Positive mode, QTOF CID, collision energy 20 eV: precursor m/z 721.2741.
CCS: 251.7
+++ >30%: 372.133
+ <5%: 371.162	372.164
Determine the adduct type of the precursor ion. [2M+Na]+. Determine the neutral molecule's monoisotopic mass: 349.1426. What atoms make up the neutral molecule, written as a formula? C20H19N3O3. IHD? 13.
